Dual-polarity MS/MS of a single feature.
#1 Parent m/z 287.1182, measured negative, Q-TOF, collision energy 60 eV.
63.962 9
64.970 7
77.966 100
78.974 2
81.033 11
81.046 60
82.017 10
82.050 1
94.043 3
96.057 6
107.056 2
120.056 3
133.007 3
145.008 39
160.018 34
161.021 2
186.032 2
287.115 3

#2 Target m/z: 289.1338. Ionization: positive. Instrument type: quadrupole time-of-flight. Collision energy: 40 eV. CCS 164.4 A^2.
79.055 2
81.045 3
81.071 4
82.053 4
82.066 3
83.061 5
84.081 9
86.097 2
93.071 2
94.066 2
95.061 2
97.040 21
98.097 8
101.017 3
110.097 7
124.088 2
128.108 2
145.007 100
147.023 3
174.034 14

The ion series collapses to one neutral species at 288.1255 from 287.1182 as [M-H]-; 288.1265 from 289.1338 as [M+H]+.
formula: C11H20N4O3S
fragments: from the [M-H]- precursor, 160.018 C4H6N3O2S-; 145.008 C4H5N2O2S-; 81.046 C4H5N2-; 81.033 C5H5O-; 77.966 NO2S-
smiles: Cn1nccc1S(=O)(=O)NCC1CNCC(C)(C)O1
